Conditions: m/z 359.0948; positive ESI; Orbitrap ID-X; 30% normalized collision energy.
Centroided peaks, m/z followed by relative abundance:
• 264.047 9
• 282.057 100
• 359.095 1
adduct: [M+H]+
candidate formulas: C19H18O5S (+0.1 ppm), C11H14N6O8 (+0.6 ppm), C17H12F2N4O3 (-0.6 ppm); 65 CHNOPSFCl formulas within 5 ppm
formula: C17H12F2N4O3
fragments: 264.047 C13H8F2NO3+
groups: amide; benzene ring; pyridine; pyrimidine; aryl fluoride
smiles: n12cc(C(=O)Nc3ncccn3)c(=O)c3cc(F)c(F)c(c31)OCC2C
